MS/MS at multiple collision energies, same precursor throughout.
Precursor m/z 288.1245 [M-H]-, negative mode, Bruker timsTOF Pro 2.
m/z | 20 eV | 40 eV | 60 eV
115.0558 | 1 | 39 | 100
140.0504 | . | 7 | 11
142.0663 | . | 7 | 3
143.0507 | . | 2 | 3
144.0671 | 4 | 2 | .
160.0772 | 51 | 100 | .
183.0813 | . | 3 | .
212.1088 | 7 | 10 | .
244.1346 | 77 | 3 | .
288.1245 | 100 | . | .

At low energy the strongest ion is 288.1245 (C16H18NO4-), but at high energy 115.0558 (C9H7-) outgrows it.
- Peak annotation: 244.1346 C15H18NO2-; 212.1088 C14H14NO-; 160.0772 C10H10NO-; 140.0504 C10H6N-; 115.0558 C9H7-
- Molecular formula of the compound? C16H19NO4
- Annotation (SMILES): C1CN(C(=O)C2Cc3ccccc3C2)CC1(OC)C(=O)O
